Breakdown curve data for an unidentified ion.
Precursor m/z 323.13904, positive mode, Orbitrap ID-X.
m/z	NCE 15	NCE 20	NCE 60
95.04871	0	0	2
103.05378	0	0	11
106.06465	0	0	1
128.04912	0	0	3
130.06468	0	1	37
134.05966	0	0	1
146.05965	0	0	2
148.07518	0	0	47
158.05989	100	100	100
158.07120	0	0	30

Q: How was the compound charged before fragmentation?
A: [M+H]+
Q: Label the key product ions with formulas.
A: 158.05989 C10H8NO+, 148.07518 C9H10NO+, 130.06468 C9H8N+, 103.05378 C8H7+
Q: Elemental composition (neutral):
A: C19H18N2O3
Q: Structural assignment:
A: Cn1ccc2cc(C(=O)NC(Cc3ccccc3)C(=O)O)ccc21
Q: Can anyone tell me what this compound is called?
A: EiM08-36796
